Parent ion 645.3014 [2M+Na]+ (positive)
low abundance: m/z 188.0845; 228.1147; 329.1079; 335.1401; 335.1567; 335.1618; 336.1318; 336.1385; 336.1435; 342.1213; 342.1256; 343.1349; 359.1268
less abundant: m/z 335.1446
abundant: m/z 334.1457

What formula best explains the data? C16H25NO3S
Can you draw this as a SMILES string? CCS(=O)(=O)c1ccc(N(C)CCC2CCOCC2)cc1
Which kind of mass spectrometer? Bruker timsTOF Pro 2
Energy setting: 40 eV
CCS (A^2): 251.0
